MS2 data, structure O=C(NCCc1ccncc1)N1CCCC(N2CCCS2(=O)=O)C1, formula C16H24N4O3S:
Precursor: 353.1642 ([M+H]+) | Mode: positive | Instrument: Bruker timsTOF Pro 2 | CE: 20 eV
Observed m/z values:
353.1651 [1.00] [C16H25N4O3S+] 248.1069 [0.25] [C9H18N3O3S+] 231.0804 [0.35] [C9H15N2O3S+] 205.1016 [0.06] 106.0658 [0.63] [C7H8N+]
CCS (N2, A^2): 170.8
